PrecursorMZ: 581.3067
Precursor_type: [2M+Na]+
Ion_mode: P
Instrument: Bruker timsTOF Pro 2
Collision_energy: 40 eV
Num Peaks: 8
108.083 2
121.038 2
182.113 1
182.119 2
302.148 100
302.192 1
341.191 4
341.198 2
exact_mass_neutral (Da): 279.1583
Q: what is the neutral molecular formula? C14H21N3O3
Label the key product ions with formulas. 302.148 C14H21N3NaO3+
Index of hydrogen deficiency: 6
Structure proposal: CCOC1CC1C(=O)N1CCCC1c1noc(CC)n1
